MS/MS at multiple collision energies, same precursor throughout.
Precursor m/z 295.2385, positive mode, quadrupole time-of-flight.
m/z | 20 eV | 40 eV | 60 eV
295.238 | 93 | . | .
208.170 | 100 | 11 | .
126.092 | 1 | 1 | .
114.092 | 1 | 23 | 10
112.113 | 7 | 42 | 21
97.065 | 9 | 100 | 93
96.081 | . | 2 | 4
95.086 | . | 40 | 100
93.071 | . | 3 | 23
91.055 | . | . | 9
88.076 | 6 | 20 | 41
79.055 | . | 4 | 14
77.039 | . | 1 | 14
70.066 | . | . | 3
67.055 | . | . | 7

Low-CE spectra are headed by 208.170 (C13H22NO+); high-CE spectra are headed by 95.086 (C7H11+).
Adduct: [M+H]+
Fragments: 208.170 C13H22NO+; 114.092 C6H12NO+; 112.113 C7H14N+; 97.065 C6H9O+; 95.086 C7H11+; 93.071 C7H9+; 88.076 C4H10NO+; 79.055 C6H7+
Formula: C17H30N2O2
Smiles: C1CN(C2(CNC(=O)C3CC3(C)C)CCCCC2)CCO1
